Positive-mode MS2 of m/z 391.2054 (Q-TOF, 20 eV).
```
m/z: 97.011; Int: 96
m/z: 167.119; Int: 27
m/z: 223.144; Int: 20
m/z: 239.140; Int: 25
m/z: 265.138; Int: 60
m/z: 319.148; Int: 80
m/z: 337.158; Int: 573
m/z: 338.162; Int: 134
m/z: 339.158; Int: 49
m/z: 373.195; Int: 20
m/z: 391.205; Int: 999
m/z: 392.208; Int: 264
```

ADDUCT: [M+H]+
FORMULA: C21H30N2O3S
SMILES: CC(=O)N(Cc1ccsc1)C1CC12CCN(C(=O)CCOCC1CC1)CC2
NAME: N-{6-[3-(cyclopropylmethoxy)propanoyl]-6-azaspiro[2.5]octan-1-yl}-N-[(thiophen-3-yl)methyl]acetamide
